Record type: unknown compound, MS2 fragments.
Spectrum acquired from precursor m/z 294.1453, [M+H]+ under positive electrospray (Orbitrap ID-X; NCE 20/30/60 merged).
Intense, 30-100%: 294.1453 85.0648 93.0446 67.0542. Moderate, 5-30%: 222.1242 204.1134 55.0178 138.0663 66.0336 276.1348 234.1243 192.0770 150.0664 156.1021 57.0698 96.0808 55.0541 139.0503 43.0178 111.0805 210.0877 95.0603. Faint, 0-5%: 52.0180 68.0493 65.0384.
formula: C14H19N3O4
smiles: Cc1cc(C(=O)N(CCC(=O)O)CC2CCCO2)ncn1
